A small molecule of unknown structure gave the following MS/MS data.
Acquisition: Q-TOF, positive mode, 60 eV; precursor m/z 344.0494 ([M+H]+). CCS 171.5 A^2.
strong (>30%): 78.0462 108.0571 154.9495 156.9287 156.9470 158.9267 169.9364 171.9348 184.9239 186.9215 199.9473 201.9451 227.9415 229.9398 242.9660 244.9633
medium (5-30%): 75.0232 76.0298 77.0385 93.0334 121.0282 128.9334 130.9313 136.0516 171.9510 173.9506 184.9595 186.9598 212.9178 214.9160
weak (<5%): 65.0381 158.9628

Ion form [M+H]+; neutral M computed as 344.0494 - 1.0073 = 343.0421.
Allowing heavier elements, C14H18BrNO4 fits at +0.6 ppm (RDBE 6).
Identify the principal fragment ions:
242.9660 C9H8BrO3+, loss of C5H11NO
199.9473 C7H5BrO2+, loss of C7H14NO2
169.9364 C6H3BrO+, loss of C8H16NO3
154.9495 C6H4Br+, loss of C8H15NO4
108.0571 C7H8O+, loss of C7H11BrNO3
Bond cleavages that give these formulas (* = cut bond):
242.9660 *C(=O)c1cc(OC)cc(Br)c1OC
Best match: C1COC(CNC(=O)c2cc(OC)cc(Br)c2OC)C1 [C14H18BrNO4]
